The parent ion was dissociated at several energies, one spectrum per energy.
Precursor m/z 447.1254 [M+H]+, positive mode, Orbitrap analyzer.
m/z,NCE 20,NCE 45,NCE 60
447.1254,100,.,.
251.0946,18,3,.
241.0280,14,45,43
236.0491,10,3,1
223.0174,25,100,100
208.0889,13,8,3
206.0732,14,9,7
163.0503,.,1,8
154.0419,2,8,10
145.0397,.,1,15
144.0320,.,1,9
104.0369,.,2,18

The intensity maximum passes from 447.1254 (C21H24ClN4O3S+) at low energy to 223.0174 (C9H7N2O3S+) at high energy.
{"formula": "C21H23ClN4O3S", "smiles": "Cc1ccc(Cl)cc1N1CCC(CNC(=O)c2nc(S(C)(=O)=O)n3ccccc23)C1"}
